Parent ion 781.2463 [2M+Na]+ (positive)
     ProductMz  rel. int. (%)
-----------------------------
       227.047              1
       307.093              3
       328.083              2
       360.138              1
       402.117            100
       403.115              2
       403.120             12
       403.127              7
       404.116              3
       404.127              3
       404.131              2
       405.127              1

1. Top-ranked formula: C19H17N5O4
2. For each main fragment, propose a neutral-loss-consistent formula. 402.117 C19H17N5NaO4+
3. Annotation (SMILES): O=C(O)CNC(=O)c1ccc(NC(=O)c2cn(Cc3ccccc3)nn2)cc1
4. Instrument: Bruker timsTOF Pro 2
5. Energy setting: 20/40/60 eV combined
6. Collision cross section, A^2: 286.3
